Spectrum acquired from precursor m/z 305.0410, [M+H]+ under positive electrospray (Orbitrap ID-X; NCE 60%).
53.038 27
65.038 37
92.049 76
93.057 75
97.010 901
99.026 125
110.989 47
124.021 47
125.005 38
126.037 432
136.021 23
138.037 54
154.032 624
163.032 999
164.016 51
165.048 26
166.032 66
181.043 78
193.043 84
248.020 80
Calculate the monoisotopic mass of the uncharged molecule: 304.0340. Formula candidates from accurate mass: C12H14FO4PS (+0.9 ppm), C14H12N2O2S2 (-1.0 ppm), C22H8S (-3.1 ppm); 39 CHNOPSFCl formulas within 5 ppm. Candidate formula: C14H12N2O2S2. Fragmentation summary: 193.043 C9H9N2OS+; 181.043 C8H9N2OS+; 164.016 C8H6NOS+; 163.032 C8H7N2S+; 125.005 C6H5OS+; 110.989 C5H3OS+; 99.026 C5H7S+; 97.010 C5H5S+. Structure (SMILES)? Cc1sc2ncn(CC(=O)c3cccs3)c(=O)c2c1C.
